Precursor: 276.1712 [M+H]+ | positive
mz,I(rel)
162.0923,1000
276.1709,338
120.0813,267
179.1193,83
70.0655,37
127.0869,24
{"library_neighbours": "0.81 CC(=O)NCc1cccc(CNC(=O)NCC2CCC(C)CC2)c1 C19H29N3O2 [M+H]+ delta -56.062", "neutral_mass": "275.1634", "formula": "C15H21N3O2", "fragments": "179.1193 C10H15N2O+, 162.0923 C10H12NO+, 120.0813 C8H10N+, 70.0655 C4H8N+", "smiles": "c1cc(CNC(=O)C2CCCN2)ccc1N(C)C(C)=O", "instrument": "Bruker timsTOF Pro 2", "collision_energy": "20 eV", "ccs": "159.5"}
